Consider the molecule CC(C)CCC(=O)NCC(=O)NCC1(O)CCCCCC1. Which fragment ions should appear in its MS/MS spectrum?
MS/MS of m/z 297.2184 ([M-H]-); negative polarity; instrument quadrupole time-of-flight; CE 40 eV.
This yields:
strong (>30%): 87.0565 199.1452
medium (5-30%): 73.0407 111.0822 114.0922 171.1134 181.1350
weak (<5%): 85.0408
Ion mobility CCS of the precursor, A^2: 182.9
